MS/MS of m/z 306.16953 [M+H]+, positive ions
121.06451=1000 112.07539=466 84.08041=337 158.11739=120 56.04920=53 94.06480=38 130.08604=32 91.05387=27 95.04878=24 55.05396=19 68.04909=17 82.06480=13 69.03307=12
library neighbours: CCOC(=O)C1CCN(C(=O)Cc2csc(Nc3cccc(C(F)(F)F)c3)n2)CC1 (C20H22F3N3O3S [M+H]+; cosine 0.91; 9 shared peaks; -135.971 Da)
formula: C17H23NO4
diagnostic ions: 121.06451 = methoxybenzyl; 91.05387 = benzyl/tropylium; 84.08041 = tetrahydropyridinium (piperidine type)
smiles: CCOC(=O)C1CCN(C(=O)Cc2ccc(OC)cc2)CC1
instrument: Orbitrap ID-X
collision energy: 60% (normalized)
